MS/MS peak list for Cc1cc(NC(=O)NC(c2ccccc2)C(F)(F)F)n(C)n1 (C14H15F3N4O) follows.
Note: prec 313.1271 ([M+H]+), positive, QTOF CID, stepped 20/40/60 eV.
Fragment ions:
above 30% of base peak: 138.067 [C6H8N3O+], 112.087 [C5H10N3+], 313.128 [C14H16F3N4O+] | 5-30%: 97.064, 95.061 [C5H7N2+] | below 5%: 110.071 [C5H8N3+], 96.059, 69.045
CCS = 171.9
